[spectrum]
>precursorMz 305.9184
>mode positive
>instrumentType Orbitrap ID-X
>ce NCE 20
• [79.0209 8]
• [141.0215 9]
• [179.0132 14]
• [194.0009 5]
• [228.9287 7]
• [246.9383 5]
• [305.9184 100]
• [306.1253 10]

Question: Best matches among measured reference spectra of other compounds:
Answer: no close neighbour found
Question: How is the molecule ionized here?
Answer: [M+H]+
Question: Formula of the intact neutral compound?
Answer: C9H5ClINO
Question: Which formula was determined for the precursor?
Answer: C9H6ClINO+
Question: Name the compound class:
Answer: Quinolines and derivatives / Haloquinolines
Question: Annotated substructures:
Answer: phenol; benzene ring; pyridine; aryl chloride
Question: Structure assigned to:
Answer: clioquinol
Question: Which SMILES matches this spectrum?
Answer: Oc1c(I)cc(Cl)c2cccnc12
